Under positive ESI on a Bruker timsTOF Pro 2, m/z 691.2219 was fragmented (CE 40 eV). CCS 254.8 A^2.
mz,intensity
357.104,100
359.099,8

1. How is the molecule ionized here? [2M+Na]+
2. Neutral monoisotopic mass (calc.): 334.1151
3. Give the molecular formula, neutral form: C17H19FN2O2S
